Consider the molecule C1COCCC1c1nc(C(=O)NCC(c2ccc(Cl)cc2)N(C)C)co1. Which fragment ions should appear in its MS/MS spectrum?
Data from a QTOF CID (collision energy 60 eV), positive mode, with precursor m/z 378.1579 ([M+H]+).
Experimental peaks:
94.0656 | 0.907 C6H8N+; 96.0811 | 0.367 C6H10N+; 106.0656 | 0.571 C7H8N+; 122.0609 | 0.798 C7H8NO+; 134.0609 | 0.447 C8H8NO+; 150.0558 | 1.000 C8H8NO2+; 152.0715 | 0.786 C8H10NO2+; 180.0662 | 0.736 C9H10NO3+
CCS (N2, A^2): 199.7
